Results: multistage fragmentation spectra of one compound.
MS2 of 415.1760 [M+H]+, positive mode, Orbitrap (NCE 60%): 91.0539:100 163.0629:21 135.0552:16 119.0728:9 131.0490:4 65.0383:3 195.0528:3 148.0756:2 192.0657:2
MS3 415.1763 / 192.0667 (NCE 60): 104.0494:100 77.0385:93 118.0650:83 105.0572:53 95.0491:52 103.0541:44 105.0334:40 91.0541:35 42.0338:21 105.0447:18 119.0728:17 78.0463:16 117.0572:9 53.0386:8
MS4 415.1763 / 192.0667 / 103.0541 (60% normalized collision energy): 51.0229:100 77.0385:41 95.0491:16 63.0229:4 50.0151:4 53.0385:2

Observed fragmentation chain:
C24H23N4O3+, minus C14H13N3 gives C10H10NO3+, minus C2H3NO3 gives C8H7+
1. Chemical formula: C24H22N4O3
2. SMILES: CC(NC(=O)OCc1ccccc1)c1ccc(C(=O)Nc2ccnc3[nH]ccc23)cc1
